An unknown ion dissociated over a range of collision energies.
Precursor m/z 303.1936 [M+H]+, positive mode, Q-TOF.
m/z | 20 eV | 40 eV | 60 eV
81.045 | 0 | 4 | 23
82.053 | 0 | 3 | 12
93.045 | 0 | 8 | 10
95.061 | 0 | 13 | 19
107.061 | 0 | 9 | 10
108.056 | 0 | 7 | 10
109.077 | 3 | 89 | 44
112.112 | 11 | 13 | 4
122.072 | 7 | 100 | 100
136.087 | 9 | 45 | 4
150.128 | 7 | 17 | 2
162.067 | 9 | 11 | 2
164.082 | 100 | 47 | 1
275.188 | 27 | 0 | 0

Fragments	164.082 C8H10N3O+; 162.067 C8H8N3O+; 112.112 C7H14N+; 82.053 C4H6N2+; 81.045 C4H5N2+
Formula	C15H22N6O
Smiles	Cc1c(C(=O)N2CC(C)(C)CC2C)nnn1-c1ccn(C)n1
